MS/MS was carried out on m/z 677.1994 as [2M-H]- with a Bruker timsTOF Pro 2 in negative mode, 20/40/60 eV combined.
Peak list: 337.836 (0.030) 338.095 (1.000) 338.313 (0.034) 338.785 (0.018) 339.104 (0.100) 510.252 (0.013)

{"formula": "C18H14FN3O3", "precursor_ion": "C36H27F2N6O6-"}
